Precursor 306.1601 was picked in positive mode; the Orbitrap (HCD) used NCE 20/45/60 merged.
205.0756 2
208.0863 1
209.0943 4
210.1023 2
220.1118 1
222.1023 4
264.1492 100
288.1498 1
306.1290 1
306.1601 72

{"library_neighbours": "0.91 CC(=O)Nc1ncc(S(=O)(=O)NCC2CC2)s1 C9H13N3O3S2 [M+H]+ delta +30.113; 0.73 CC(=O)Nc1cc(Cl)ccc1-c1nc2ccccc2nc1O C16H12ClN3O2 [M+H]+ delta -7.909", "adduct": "[M+H]+", "formula": "C19H19N3O", "fragments": "264.1492 C17H18N3+; 222.1023 C14H12N3+; 209.0943 C13H11N3+", "smiles": "CC(=O)Nc1nc2c(c(-c3ccccc3)c1C#N)CCCCC2"}
